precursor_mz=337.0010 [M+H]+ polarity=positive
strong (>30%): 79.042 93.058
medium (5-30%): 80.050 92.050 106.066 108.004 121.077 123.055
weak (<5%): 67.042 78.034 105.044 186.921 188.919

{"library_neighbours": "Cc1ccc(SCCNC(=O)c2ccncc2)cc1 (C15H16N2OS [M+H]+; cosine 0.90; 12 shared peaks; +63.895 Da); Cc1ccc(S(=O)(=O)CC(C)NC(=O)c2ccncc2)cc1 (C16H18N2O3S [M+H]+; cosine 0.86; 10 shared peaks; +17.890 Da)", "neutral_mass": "335.9932", "formula": "C14H13BrN2OS", "smiles": "O=C(NCCSc1ccc(Br)cc1)c1ccncc1", "name": "N-{2-[(4-bromophenyl)sulfanyl]ethyl}pyridine-4-carboxamide", "instrument": "Bruker timsTOF Pro 2", "collision_energy": "60 eV", "ccs": "164.0"}
